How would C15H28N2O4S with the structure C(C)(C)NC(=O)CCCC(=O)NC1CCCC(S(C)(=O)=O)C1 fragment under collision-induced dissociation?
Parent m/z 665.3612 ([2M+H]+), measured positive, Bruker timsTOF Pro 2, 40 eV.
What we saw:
333.184 = 1.000 <C15H29N2O4S+> / 156.102 = 0.717 <C8H14NO2+> / 274.111 = 0.438 <C12H20NO4S+> / 114.055 = 0.037 <C5H8NO2+>
Ion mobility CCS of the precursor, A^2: 242.3
